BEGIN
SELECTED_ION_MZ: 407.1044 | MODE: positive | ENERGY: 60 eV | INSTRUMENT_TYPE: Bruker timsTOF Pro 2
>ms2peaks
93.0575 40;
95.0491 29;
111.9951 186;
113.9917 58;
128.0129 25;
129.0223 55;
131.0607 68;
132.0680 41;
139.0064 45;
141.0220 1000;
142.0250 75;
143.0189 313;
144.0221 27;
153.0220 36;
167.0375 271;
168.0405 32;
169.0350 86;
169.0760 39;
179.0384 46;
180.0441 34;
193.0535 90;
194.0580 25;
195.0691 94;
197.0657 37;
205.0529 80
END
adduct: [M+H]+
formula: C19H20Cl2N4O2
groups: amide, aniline nitrogen, benzene ring, pyridine, piperidine, aryl chloride
smiles: CC(=O)Nc1cc(NC(=O)C2CCN(c3ccc(Cl)cn3)CC2)ccc1Cl
name: N-(4-chloro-3-acetamidophenyl)-1-(5-chloropyridin-2-yl)piperidine-4-carboxamide
